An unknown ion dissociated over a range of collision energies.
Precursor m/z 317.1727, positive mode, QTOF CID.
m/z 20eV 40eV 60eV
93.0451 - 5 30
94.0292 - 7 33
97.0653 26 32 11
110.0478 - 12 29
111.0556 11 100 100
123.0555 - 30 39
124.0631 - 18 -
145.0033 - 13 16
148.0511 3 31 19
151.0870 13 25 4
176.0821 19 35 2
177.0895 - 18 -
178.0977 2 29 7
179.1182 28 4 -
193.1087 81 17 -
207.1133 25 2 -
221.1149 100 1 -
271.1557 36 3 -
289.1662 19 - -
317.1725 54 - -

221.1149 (C9H13N6O+) dominates at low energy and 111.0556 (C5H7N2O+) at high energy.
Selected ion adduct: [M+H]+
Fragment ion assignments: 221.1149 C9H13N6O+, 207.1133 C11H15N2O2+, 179.1182 C10H15N2O+, 151.0870 C8H11N2O+, 123.0555 C6H7N2O+, 111.0556 C5H7N2O+, 97.0653 C6H9O+, 94.0292 C5H4NO+
Formula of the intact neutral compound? C15H20N6O2
Putative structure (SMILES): CC1(C)CC1C(=O)Nc1ncccc1OCCCc1nn[nH]n1
